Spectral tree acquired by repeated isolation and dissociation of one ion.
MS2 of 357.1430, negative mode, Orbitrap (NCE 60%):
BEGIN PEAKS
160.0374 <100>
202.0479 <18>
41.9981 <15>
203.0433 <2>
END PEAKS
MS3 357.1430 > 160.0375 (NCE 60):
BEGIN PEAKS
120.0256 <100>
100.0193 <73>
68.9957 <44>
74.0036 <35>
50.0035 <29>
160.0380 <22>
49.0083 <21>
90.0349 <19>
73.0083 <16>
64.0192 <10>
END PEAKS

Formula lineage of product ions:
C17H20F3N2O3- -(C10H15NO3)-> C7H5F3N-
Adduct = [M-H]-
Formula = C17H21F3N2O3
Smiles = CC(=O)Nc1cc(C(=O)NC2CCC(CO)CC2)cc(C(F)(F)F)c1
